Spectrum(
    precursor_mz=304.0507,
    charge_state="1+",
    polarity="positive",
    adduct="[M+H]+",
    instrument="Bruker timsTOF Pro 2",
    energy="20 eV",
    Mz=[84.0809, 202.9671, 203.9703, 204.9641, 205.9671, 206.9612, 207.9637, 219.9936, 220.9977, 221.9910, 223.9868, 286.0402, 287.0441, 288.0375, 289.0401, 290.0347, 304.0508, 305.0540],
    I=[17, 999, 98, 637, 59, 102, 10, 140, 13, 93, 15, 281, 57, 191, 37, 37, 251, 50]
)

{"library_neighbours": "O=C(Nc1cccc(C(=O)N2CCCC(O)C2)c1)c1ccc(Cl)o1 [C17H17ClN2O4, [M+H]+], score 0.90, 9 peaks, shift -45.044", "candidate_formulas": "C13H15Cl2NO3 (+1.7 ppm), C8H14FNO8S (+3.3 ppm), C8H17NO7S2 (-4.0 ppm); 57 CHNOPSFCl formulas within 10 ppm", "formula": "C13H15Cl2NO3", "fragments": "286.0402 C13H14Cl2NO2+; 219.9936 C8H8Cl2NO2+; 202.9671 C8H5Cl2O2+", "neutral_losses": "H2O (water) to 286.0402", "smiles": "COc1cc(Cl)c(Cl)cc1C(=O)NC1CCCC1O"}
